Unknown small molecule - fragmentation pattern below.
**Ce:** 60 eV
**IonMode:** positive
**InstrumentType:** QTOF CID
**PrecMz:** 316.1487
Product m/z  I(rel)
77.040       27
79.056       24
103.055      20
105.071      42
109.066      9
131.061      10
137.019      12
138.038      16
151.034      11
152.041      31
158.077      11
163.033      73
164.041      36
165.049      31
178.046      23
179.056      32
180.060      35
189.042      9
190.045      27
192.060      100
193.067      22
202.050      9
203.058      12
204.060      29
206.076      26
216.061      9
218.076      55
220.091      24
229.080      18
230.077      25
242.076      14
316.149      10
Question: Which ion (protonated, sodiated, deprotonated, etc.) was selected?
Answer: [M+H]+
Question: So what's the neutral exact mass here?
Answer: 315.1405
Question: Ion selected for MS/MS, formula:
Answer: C17H22N3OS+
Question: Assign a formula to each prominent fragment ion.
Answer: 218.076 C11H12N3S+, 192.060 C9H10N3S+, 163.033 C8H7N2S+
Question: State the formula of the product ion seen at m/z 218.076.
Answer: C11H12N3S+
Question: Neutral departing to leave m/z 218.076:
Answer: C6H10O
Question: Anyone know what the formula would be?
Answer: C17H21N3OS
Question: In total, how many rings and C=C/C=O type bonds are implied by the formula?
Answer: 9
Question: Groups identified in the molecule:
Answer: methoxy; pyrrolidine; thiophene; pyrimidine
Question: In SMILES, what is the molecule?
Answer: COC1C2CC3CN(c4ncnc5sc(C)c(C)c45)C1C3C2
Question: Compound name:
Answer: 4-{5,6-dimethylthieno[2,3-d]pyrimidin-4-yl}-2-methoxy-4-azatricyclo[4.2.1.0,3,7]nonane
